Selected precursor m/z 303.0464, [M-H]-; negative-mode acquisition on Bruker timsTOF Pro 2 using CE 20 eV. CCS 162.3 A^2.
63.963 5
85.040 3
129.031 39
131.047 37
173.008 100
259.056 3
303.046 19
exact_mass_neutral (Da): 304.0529. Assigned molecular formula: C11H13FN2O5S. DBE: 6. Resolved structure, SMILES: O=C(O)CNC(=O)CNS(=O)(=O)Cc1ccc(F)cc1.
